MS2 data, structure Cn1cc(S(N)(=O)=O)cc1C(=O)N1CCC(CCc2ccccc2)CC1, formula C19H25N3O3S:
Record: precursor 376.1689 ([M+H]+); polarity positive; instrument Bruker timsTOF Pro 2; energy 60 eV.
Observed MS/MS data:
* 78.034 / 10 = C5H4N+
* 79.041 / 7 = C5H5N+
* 80.049 / 7 = C5H6N+
* 91.054 / 100 = C7H7+
* 95.061 / 5 = C5H7N2+
* 105.070 / 8 = C8H9+
* 106.029 / 4 = C6H4NO+
* 107.037 / 19 = C6H5NO+
* 108.044 / 22 = C6H6NO+
* 115.055 / 9 = C9H7+
* 117.070 / 26 = C9H9+
* 129.070 / 6 = C10H9+
* 131.086 / 12 = C10H11+
* 145.102 / 4 = C11H13+
* 187.018 / 61
* 189.016 / 4
CCS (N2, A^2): 199.8
